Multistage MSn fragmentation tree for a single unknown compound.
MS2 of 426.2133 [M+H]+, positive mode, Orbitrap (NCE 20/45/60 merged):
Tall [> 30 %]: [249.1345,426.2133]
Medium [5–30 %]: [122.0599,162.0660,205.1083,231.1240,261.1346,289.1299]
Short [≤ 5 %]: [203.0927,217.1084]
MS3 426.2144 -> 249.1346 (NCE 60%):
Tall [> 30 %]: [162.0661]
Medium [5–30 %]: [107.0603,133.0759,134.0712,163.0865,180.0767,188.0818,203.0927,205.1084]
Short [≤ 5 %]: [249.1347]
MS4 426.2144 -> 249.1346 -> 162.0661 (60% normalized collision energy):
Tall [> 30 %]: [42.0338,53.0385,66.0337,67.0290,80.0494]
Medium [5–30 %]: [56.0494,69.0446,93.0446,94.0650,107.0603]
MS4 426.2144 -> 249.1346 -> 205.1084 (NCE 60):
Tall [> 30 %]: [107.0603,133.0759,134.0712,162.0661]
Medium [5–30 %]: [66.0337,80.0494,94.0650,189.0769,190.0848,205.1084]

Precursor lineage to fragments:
C22H28N5O4+ -(C10H11NO2)-> C12H17N4O2+ -(C4H9NO)-> C8H8N3O+
C22H28N5O4+ -(C10H11NO2)-> C12H17N4O2+ -(C2H4O)-> C10H13N4O+
Best-fit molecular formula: C22H27N5O4. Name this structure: 2-[5,6-DIMETHYL-2-(MORPHOLIN-4-YL)-4-OXO-3H,4H,5H-PYRROLO[3,2-D]PYRIMIDIN-3-YL]-N-(4-ETHOXYPHENYL)ACETAMIDE. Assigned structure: CCOc1ccc(NC(=O)Cn2c(N3CCOCC3)nc3cc(C)n(C)c3c2=O)cc1.
